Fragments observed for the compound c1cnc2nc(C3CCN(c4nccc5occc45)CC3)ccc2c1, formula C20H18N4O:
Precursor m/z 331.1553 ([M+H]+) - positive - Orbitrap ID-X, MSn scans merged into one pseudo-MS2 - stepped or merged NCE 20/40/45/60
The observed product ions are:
major (30-100%) at m/z 331.1549 [C20H19N4O+], 197.1072 [C13H13N2+], 171.0916 [C11H11N2+].
moderate (5-30%) at m/z 200.0943 [C12H12N2O+], 195.0917 [C13H11N2+], 182.0839 [C12H10N2+], 181.0760 [C12H9N2+], 169.0760 [C11H9N2+], 168.0682 [C11H8N2+].
minor (0-5%) at m/z 183.0917 [C12H11N2+], 183.0679 [C12H9NO+], 157.0521 [C10H7NO+], 154.0650 [C11H8N+], 147.0552 [C8H7N2O+], 129.0447 [C8H5N2+], 119.0365 [C7H5NO+].
